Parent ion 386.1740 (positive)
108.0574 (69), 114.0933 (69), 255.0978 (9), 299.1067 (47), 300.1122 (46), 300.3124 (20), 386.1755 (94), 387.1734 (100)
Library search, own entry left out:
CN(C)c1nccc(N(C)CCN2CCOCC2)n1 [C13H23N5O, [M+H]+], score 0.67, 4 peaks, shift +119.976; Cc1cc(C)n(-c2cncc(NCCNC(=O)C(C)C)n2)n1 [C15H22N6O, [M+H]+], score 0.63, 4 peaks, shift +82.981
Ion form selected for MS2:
[M+K]+
Possible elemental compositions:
C17H30FNO5 (+0.1 ppm), C21H25N5 (-0.4 ppm), C20H29NO4 (+3.4 ppm), C20H30ClN3 (-5.7 ppm), C13H26FN7O3 (+7.9 ppm); 21 CHNOPSFCl formulas within 10 ppm
Chemical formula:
C20H29NO4
Top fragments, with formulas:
299.1067 C16H20KO3+, 114.0933 C6H12NO+, 108.0574 C7H8O+
Annotation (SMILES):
CCOc1ccc(CCC(=O)N2CCOCC2C2CCCC2O)cc1
Which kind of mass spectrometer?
Bruker timsTOF Pro 2
CE:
40 eV
Collision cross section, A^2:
200.9
